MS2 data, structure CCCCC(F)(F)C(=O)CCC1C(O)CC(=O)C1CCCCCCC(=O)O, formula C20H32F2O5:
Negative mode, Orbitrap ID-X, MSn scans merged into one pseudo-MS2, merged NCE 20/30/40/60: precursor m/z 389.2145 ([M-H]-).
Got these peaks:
strong (>30%): 209.1173 [C12H17O3-] 331.1902 [C20H27O4-] 351.1965 [C20H28FO4-] 287.2005
medium (5-30%): 371.2025 [C20H29F2O4-] 113.0967 [C7H13O-] 221.1174 [C13H17O3-] 57.0342 [C3H5O-] 173.0964 [C12H13O-] 109.0653 [C7H9O-] 161.0964 [C11H13O-] 313.1798 [C20H25O3-] 177.1278 [C12H17O-] 149.0775 163.1121 [C11H15O-] 202.0990 [C13H14O2-] 83.0498 [C5H7O-] 129.0713 269.1899
weak (<5%): 389.2131 [C20H31F2O5-]
